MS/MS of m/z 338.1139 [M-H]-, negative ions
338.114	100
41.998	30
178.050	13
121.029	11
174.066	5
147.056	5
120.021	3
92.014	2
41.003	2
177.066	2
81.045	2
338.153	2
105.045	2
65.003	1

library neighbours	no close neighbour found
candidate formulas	C10H18F5N3O4 (-1.7 ppm), C18H17N3O4 (-2.2 ppm), C11H14FN9O3 (+2.4 ppm), C12H22ClN3O6 (+4.3 ppm), C13H20F3N3O2S (-4.9 ppm); 32 CHNOPSFCl formulas within 5 ppm
formula	C18H17N3O4
fragments	178.050 C9H8NO3-; 174.066 C9H8N3O-; 147.056 C8H7N2O-; 121.029 C7H5O2-; 41.998 CNO-
diagnostic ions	41.998 = cyanate
smiles	COC(=O)c1ccc(C(=O)NCc2ccc(-c3ccnn3C)o2)cc1
instrument	Orbitrap ID-X
collision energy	stepped or merged NCE 20/45/60
